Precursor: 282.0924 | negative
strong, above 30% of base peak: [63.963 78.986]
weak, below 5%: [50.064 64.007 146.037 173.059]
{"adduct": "[M-H]-", "candidate_formulas": "C12H17N3O3S (+2.2 ppm), C11H22ClNO3S (-4.3 ppm), C13H18NO4P (+8.2 ppm), C9H21N3O3S2 (-9.7 ppm); 29 CHNOPSFCl formulas within 10 ppm", "formula": "C12H17N3O3S", "fragments": "146.037 C7H4N3O-, 78.986 CH3O2S-, 63.963 O2S-", "smiles": "CC(C)c1ncc(NC(=O)C2(S(C)(=O)=O)CC2)cn1", "instrument": "Bruker timsTOF Pro 2", "collision_energy": "60 eV", "ccs": "168.4"}
